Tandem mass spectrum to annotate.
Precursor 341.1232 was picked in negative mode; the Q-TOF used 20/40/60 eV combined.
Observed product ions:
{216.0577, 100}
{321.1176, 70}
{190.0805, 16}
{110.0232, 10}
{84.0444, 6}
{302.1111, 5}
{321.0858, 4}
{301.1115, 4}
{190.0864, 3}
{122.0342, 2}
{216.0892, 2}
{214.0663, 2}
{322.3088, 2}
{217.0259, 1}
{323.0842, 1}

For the [M-H]- case the neutral comes to 341.1232 + 1.0073 = 342.1305 Da.
Formula: C15H17F3N4O2, +0.3 ppm, RDBE 8 (one of 66 candidates at 10 ppm).
Peak-by-peak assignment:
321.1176 C15H15F2N4O2-, loss of hydrogen fluoride (FH)
301.1115 C15H14FN4O2-, loss of F2H2
216.0577 C11H7FN3O-, loss of C4H9F2NO
84.0444 C4H6NO-, loss of C11H10F3N3O
Fragments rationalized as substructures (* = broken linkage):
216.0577 *C(=O)Nc1cc(C)n(-c2cccc(F)c2)n1
These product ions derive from Cc1cc(NC(=O)N(CCO)CC(F)F)nn1-c1cccc(F)c1, molecular formula C15H17F3N4O2.
